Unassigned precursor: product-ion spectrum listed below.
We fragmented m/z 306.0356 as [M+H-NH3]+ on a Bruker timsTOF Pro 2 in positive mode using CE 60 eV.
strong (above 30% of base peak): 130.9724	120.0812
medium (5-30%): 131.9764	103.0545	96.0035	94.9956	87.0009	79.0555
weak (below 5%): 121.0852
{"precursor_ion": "C15H13ClNO2S+", "formula": "C15H15ClN2O2S", "smiles": "CC(NC(=O)Cc1ccc(Cl)s1)(C(N)=O)c1ccccc1"}
